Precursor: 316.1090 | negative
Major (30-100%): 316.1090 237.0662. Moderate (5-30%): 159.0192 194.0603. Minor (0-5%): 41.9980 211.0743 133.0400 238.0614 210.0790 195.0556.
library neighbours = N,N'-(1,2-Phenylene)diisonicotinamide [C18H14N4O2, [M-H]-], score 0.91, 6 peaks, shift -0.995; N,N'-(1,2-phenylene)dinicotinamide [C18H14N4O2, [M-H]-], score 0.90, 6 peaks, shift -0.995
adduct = [M-H]-
formula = C19H15N3O2
fragments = 237.0662 C14H9N2O2-, 194.0603 C13H8NO-, 159.0192 C8H3N2O2-
smiles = O=C(Nc1ccc(NC(=O)c2cccnc2)cc1)c1ccccc1
instrument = Orbitrap ID-X
collision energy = merged NCE 20/45/60
